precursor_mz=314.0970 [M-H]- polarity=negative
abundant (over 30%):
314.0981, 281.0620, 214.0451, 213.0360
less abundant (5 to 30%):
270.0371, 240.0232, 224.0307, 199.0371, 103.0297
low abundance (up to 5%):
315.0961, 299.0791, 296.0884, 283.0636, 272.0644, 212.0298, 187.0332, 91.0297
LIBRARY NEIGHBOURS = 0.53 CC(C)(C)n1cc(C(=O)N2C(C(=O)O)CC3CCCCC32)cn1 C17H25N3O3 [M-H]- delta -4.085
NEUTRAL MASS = 315.1041
FORMULA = C16H17N3O2S
FRAGMENTS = 281.0620 C15H11N3OS-; 270.0371 C13H8N3O2S-; 240.0232 C12H6N3OS-; 224.0307 C12H6N3S-; 214.0451 C11H8N3S-
SMILES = CCC(OC)C(=O)Nc1c(-c2cccs2)nc2ccccn12
INSTRUMENT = Bruker timsTOF Pro 2
COLLISION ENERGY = 40 eV
CCS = 174.8
